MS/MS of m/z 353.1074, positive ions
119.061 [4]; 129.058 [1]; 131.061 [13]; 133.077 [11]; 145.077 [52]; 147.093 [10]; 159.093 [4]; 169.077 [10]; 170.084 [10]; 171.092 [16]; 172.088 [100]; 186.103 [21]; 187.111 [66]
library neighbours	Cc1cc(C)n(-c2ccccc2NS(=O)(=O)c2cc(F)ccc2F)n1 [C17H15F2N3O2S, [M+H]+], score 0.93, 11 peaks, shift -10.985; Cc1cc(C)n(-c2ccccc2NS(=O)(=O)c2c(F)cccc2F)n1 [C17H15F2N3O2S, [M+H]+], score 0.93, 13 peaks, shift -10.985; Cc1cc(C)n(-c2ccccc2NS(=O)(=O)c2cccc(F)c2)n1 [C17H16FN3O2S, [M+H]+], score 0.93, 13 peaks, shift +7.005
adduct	[M+H]+
neutral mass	352.0994
candidate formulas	C13H19F2N2O5P (+0.5 ppm), C19H22Cl2O2 (+1.2 ppm), C18H16N4O2S (+2.1 ppm), C21H18FO2P (-7.7 ppm); 113 CHNOPSFCl formulas within 10 ppm
formula	C18H16N4O2S
smiles	c1c(C)nn(-c2ccccc2NS(=O)(=O)c2cccc(C#N)c2)c1C
instrument	Bruker timsTOF Pro 2
collision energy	40 eV
ccs	179.0
